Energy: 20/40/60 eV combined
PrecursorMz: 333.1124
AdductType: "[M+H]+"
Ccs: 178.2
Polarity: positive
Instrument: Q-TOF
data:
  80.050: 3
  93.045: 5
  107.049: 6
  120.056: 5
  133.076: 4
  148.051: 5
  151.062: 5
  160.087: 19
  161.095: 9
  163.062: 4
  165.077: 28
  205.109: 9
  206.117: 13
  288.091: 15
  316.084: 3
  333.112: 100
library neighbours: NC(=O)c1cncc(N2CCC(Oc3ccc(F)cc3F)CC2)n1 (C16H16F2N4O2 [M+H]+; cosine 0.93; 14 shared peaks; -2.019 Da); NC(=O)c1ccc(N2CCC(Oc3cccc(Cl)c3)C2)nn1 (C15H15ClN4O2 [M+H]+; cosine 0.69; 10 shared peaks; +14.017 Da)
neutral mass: 332.1040
formula: C16H17ClN4O2
smiles: NC(=O)c1cncc(N2CCC(Oc3ccccc3Cl)CC2)n1
